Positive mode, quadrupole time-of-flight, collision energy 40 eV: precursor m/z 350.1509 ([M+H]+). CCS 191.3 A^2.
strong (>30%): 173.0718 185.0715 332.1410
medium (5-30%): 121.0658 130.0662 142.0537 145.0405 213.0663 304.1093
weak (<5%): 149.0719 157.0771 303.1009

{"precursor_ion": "C20H20N3O3+", "neutral_losses": "H2O (water) to 332.1410, C2H6O (ethanol) to 304.1093", "formula": "C20H19N3O3", "groups": "amide, benzene ring", "name": "N-(4-ethoxyphenyl)-1-(4-methylphenyl)-4-oxo-1,4-dihydropyridazine-3-carboxamide", "smiles": "CCOc1ccc(NC(=O)c2nn(-c3ccc(C)cc3)ccc2=O)cc1"}
